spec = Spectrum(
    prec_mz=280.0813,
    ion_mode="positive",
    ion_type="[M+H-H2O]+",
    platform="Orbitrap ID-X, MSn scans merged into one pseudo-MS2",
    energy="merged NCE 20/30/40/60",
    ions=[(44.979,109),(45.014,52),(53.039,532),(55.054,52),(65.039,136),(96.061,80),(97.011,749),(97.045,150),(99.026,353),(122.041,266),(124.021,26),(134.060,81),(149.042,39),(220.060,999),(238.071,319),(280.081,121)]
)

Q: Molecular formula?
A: C12H16BNO5S
Q: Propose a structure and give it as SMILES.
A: N(C(=O)Cc1cccs1)C1CCC(CC(=O)O)OB1O
Q: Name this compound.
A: Vaborbactam
